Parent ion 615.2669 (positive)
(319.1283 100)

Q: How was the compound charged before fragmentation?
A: [2M+Na]+
Q: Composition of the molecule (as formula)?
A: C15H16N6O
Q: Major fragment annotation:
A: 319.1283 C15H16N6NaO+
Q: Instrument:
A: Bruker timsTOF Pro 2
Q: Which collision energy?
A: 20/40/60 eV combined
Q: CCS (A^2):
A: 243.9
